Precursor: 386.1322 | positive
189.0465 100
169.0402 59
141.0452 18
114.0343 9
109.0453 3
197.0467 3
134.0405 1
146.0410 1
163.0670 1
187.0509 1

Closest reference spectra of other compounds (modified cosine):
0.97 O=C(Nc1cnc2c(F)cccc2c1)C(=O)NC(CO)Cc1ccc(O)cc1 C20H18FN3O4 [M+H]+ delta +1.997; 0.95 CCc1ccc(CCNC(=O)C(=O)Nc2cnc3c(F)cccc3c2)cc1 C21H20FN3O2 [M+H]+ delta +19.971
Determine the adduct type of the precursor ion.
[M+H]+
Which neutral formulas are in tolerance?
C14H25ClFN3O4S (+2.8 ppm), C20H17F2N3O3 (+2.9 ppm), C15H18ClF2N7O (+5.1 ppm), C13H22F2N3O6P (+9.1 ppm); 122 CHNOPSFCl formulas within 10 ppm
From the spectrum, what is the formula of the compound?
C20H17F2N3O3
What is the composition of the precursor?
C20H18F2N3O3+
MS2 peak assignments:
141.0452 C9H5N2+; 114.0343 C8H4N+; 109.0453 C7H6F+
Which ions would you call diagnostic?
109.0453 = fluorobenzyl
Compound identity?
N-[1-(4-fluorophenyl)-3-hydroxypropan-2-yl]-N'-(8-fluoroquinolin-3-yl)ethanediamide
Structure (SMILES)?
O=C(Nc1cnc2c(F)cccc2c1)C(=O)NC(CO)Cc1ccc(F)cc1
Instrument:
Bruker timsTOF Pro 2
Collision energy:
60 eV
CCS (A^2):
194.8
